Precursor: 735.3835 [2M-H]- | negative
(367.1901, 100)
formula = C19H24N6O2
fragments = 367.1901 C19H23N6O2-
instrument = Bruker timsTOF Pro 2
collision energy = 20/40/60 eV combined
ccs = 272.7
